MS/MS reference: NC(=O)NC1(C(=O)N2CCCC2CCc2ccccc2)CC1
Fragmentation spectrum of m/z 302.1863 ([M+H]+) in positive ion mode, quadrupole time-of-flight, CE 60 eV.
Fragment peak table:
strong (>30%): 91.055 [C7H7+] 117.070 [C9H9+]
medium (5-30%): 99.056 [C4H7N2O+] 115.055 [C9H7+]
weak (<5%): 65.039 [C5H5+] 79.055 [C6H7+] 82.029 [C4H4NO+] 84.044 [C4H6NO+] 105.070 [C8H9+] 129.070 [C10H9+] 131.087 [C10H11+]
